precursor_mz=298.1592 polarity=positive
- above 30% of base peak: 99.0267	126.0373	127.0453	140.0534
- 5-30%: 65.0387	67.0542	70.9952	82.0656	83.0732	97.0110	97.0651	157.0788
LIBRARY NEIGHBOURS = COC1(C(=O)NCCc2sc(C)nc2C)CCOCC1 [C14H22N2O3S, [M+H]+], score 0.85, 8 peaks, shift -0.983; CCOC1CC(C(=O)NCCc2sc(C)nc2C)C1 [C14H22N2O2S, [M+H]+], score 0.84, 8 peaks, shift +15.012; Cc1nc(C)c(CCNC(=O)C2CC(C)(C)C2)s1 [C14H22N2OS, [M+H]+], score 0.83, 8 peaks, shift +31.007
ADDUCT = [M+H]+
CANDIDATE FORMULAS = C14H20F5N (+1.1 ppm), C14H23N3O2S (+2.8 ppm), C19H20FNO (-3.3 ppm), C13H25ClFNO3 (+4.1 ppm), C15H24NO3P (+8.6 ppm); 20 CHNOPSFCl formulas within 10 ppm
FORMULA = C14H23N3O2S
FRAGMENTS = 140.0534 C7H10NS+, 127.0453 C6H9NS+, 126.0373 C6H8NS+, 97.0651 C6H9O+, 97.0110 C5H5S+, 82.0656 C5H8N+, 67.0542 C5H7+, 65.0387 C5H5+
SMILES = Cc1nc(C)c(CCNC(=O)C2(CN)CCOCC2)s1
INSTRUMENT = Bruker timsTOF Pro 2
COLLISION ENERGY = 60 eV
CCS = 166.7
